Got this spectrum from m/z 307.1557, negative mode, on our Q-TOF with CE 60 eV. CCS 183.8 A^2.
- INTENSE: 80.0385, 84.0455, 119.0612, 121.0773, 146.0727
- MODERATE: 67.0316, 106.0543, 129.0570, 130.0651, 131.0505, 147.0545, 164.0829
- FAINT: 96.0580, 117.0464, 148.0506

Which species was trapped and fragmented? [M-H]-
Best-fit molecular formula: C18H20N4O
Proposed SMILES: Cc1cc2cc(CNC(=O)C3CCn4cncc4C3)ccc2[nH]1
